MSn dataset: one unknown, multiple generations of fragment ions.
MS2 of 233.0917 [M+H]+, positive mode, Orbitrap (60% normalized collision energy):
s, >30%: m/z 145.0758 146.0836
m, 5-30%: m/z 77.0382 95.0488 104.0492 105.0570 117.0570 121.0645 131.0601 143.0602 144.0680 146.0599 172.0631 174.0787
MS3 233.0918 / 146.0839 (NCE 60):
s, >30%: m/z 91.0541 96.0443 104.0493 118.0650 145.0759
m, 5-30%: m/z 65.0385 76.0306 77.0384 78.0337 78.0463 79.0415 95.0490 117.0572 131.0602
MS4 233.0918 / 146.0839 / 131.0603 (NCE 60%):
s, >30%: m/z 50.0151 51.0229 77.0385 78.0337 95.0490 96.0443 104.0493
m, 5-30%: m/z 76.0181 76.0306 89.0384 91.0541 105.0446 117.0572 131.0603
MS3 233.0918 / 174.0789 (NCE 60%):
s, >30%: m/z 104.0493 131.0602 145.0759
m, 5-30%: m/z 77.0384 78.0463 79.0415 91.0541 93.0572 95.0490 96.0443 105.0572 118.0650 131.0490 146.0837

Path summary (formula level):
C12H13N2O3+, minus C3H3O3 gives C9H10N2+, minus CH3 gives C8H7N2+
C12H13N2O3+, minus C2H3O2 gives C10H10N2O+
Question: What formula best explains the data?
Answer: C12H12N2O3
Question: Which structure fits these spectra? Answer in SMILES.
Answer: C(=O)(O)c1cc(C)n(-c2ccc(OC)cc2)n1
